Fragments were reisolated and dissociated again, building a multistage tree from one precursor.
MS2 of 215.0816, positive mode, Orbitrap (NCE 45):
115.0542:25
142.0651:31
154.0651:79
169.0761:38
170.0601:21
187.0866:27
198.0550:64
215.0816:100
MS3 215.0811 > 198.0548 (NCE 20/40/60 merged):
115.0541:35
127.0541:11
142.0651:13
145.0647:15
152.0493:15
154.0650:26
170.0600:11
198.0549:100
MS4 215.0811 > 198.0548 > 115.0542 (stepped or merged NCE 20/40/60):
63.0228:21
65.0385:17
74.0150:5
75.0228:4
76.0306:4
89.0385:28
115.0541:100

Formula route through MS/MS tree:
C12H11N2O2+ -(H3N)-> C12H8NO2+
1. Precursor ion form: [M+H]+
2. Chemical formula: C12H10N2O2
3. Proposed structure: Nc1ncc(C(=O)O)cc1-c1ccccc1
